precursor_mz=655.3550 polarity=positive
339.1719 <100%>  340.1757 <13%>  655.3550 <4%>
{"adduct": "[2M+Na]+", "formula": "C15H28N2O3S", "instrument": "Bruker timsTOF Pro 2", "collision_energy": "20 eV", "ccs": "261.9"}
